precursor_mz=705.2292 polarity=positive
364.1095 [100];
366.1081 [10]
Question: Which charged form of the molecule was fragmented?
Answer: [2M+Na]+
Question: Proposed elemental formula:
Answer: C18H19N3O2S
Question: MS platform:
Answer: Bruker timsTOF Pro 2
Question: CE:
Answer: 20 eV
Question: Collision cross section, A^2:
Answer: 257.4
